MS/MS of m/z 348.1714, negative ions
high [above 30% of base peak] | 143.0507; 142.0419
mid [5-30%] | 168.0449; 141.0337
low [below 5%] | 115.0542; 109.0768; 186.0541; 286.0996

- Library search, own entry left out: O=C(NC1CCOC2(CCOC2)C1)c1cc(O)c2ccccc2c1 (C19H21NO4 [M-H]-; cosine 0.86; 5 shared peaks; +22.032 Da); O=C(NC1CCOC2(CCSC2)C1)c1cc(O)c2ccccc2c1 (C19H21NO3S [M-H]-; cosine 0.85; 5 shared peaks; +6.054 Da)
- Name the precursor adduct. [M-H]-
- What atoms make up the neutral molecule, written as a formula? C21H23N3O2
- Annotation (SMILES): Cc1nn(C)c(C)c1C1CCCN1C(=O)c1ccc2ccccc2c1O
- Instrument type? Bruker timsTOF Pro 2
- Which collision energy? 60 eV
- CCS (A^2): 184.4
